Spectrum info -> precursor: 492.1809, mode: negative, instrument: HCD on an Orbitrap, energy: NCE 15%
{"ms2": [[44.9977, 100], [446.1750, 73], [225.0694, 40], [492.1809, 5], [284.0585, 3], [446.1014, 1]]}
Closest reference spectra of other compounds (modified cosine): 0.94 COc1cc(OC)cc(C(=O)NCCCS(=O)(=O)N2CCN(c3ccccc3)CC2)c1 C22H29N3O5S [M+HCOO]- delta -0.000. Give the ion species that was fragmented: [M+HCOO]-. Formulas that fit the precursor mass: C22H29N3O5S (-0.2 ppm), C14H31ClFN7O4S (-0.9 ppm), C25H34ClNS2 (+1.3 ppm), C23H25N7OS (-3.2 ppm), C20H34NO6PS (-3.9 ppm); 83 CHNOPSFCl formulas within 5 ppm. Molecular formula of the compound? C22H29N3O5S. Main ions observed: 446.1750 C22H28N3O5S-, 284.0585 C12H14NO5S-, 225.0694 C10H13N2O2S-. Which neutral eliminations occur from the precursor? CH2O2 (formic acid from the adduct) to 446.1750. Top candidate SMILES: COc1ccc(CC(=O)NCCS(=O)(=O)N2CCN(c3ccccc3)CC2)cc1OC.
